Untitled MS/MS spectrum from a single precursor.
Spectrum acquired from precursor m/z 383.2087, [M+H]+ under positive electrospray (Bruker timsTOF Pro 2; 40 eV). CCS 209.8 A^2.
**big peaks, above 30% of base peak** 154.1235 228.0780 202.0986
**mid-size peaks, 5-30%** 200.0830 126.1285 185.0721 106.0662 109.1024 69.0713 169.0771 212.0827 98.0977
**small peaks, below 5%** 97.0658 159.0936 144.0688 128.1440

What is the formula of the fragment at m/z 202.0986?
C11H12N3O+
What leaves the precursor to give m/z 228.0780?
C9H17NO
What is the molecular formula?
C21H26N4O3
Predicted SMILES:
Cc1cc(Oc2ncccn2)ccc1NC(=O)C(=O)N1CC(C)CCCC1C
Can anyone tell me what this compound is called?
2-(2,6-dimethylazepan-1-yl)-N-[2-methyl-4-(pyrimidin-2-yloxy)phenyl]-2-oxoacetamide
